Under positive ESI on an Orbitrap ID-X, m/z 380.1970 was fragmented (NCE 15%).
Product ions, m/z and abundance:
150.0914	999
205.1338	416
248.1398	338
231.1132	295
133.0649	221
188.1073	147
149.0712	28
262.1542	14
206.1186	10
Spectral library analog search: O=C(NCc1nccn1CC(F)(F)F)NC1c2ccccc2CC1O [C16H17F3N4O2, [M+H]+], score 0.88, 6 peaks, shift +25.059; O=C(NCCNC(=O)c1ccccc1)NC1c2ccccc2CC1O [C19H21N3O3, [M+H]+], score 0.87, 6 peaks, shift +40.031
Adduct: [M+H]+
Composition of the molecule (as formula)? C22H25N3O3
What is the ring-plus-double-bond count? 12
What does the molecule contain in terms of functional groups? amide, alcohol, urea, benzene ring
Give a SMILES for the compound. O=C(NCc1cccc(NC(=O)C2CCC2)c1)NC1c2ccccc2CC1O
What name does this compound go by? N-[3-({[(2-hydroxy-2,3-dihydro-1H-inden-1-yl)carbamoyl]amino}methyl)phenyl]cyclobutanecarboxamide
